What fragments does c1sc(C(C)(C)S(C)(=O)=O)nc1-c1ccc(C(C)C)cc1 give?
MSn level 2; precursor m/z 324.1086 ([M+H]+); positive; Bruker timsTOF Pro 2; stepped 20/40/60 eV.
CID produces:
91.055:10 134.019:3 135.027:13 188.053:13 202.069:55 204.067:3 228.085:6 229.090:3 230.100:19 244.116:100 245.123:74 324.109:7
